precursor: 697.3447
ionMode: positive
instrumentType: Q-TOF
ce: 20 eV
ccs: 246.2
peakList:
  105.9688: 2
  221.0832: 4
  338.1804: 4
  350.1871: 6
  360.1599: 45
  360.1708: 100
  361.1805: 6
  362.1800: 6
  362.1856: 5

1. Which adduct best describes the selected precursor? [2M+Na]+
2. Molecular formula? C20H23N3O2
